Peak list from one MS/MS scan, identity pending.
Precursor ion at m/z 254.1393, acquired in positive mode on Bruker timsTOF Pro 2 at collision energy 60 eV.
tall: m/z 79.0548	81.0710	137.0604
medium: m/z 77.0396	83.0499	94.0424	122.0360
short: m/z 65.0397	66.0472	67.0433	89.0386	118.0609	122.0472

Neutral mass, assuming [M+H]+: 254.1393 - 1.0073 = 253.1320 Da.
Formula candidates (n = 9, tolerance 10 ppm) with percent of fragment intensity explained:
C10H20FNO5 -2.1 ppm, 72%
C13H19NO4 +2.4 ppm, 100%
C11H21F2NOS +3.3 ppm, 47%
C7H20N5O3P +6.5 ppm, 78%
C11H16FN5O -7.4 ppm, 56%
Best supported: C13H19NO4, mass error +2.4 ppm, RDBE 5.
Key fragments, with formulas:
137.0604 C8H9O2+, loss of C5H11NO2
122.0360 C7H6O2+, loss of C6H14NO2
94.0424 C6H6O+, loss of C7H14NO3
83.0499 C5H7O+, loss of C8H13NO3
81.0710 C6H9+, loss of C7H11NO4
79.0548 C6H7+, loss of C7H13NO4
77.0396 C6H5+, loss of C7H15NO4
Cleavage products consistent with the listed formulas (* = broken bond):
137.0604 *C(=O)c1cc(C)c(CC)o1
83.0499 *CC1(*)CCOC1
The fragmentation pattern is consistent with CCc1oc(C(=O)NCC2(O)CCOC2)cc1C, formula C13H19NO4.
